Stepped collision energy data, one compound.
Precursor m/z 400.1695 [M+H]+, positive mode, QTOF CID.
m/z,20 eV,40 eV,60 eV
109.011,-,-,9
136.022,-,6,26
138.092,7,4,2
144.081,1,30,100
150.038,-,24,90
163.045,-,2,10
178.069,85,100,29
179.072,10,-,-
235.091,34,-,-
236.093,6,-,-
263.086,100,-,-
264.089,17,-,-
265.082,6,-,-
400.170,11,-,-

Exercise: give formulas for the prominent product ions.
235.091 C12H15N2OS+, 178.069 C10H12NS+, 163.045 C9H9NS+, 150.038 C8H8NS+, 144.081 C10H10N+, 136.022 C7H6NS+
What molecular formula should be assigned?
C21H25N3O3S
Structure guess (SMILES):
N(C(=O)CNC(=O)CN1CCCSc2ccccc21)c1cc(C)ccc1OC
Proper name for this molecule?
N-{[(2-methoxy-5-methylphenyl)carbamoyl]methyl}-2-(2,3,4,5-tetrahydro-1,5-benzothiazepin-5-yl)acetamide
